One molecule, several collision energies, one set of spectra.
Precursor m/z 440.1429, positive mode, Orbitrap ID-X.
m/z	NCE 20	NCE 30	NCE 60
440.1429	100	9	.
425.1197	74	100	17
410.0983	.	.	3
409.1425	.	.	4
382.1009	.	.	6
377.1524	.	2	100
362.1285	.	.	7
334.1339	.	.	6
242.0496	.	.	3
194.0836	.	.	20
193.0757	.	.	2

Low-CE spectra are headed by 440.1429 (C26H22N3O2S+); high-CE spectra are headed by 377.1524 (C25H19N3O+).
1. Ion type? [M+H]+
2. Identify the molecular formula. C26H21N3O2S
3. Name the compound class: Imidazoles
4. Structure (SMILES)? COc1ccc2cc(-c3nc(-c4ccc([S+](C)[O-])cc4)[nH]c3-c3ccncc3)ccc2c1
